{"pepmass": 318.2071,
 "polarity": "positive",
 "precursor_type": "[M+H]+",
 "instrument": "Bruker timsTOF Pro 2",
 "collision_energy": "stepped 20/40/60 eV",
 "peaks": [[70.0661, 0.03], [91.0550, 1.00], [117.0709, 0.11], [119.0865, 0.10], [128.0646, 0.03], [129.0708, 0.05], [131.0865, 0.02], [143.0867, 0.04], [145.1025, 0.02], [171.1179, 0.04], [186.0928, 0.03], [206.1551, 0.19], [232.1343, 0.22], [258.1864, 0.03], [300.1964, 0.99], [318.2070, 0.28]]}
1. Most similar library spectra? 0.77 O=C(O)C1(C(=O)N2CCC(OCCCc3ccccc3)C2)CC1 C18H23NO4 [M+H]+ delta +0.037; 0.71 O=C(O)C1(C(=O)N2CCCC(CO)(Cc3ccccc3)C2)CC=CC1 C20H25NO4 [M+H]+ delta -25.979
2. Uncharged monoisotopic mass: 317.1991
3. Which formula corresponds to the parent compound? C19H27NO3
4. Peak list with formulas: 300.1964 C19H26NO2+, 232.1343 C14H18NO2+, 206.1551 C13H20NO+, 117.0709 C9H9+, 91.0550 C7H7+
5. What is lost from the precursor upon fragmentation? H2O (water) to 300.1964
6. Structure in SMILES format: O=C(CC1(CO)CC1)N1CCC(OCCCc2ccccc2)C1
7. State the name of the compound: 2-[1-(hydroxymethyl)cyclopropyl]-1-[3-(3-phenylpropoxy)pyrrolidin-1-yl]ethan-1-one
